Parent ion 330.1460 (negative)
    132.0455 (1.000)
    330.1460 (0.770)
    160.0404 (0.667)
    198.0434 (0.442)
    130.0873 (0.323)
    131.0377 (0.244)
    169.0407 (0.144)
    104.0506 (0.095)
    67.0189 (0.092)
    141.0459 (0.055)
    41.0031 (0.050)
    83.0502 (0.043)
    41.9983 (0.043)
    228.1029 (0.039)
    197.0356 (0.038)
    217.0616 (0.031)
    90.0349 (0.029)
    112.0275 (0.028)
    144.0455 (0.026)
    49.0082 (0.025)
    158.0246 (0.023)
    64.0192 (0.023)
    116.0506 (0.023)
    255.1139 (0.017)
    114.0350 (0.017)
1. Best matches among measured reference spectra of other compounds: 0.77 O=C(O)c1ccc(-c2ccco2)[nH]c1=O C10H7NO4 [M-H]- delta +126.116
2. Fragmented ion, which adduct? [M-H]-
3. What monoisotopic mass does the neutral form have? 331.1532
4. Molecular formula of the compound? C17H21N3O4
5. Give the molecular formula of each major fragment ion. 198.0434 C11H6N2O2-, 169.0407 C10H5N2O-, 160.0404 C9H6NO2-, 132.0455 C8H6NO-, 131.0377 C8H5NO-, 67.0189 C4H3O-, 41.9983 CNO-, 41.0031 C2HO-
6. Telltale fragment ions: 41.9983 = cyanate
7. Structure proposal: CNC(=O)C(CC(C)C)NC(=O)c1ccc(-c2ccco2)[nH]c1=O
8. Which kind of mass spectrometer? Orbitrap ID-X, MSn scans merged into one pseudo-MS2
9. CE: stepped or merged NCE 20/40/45/60
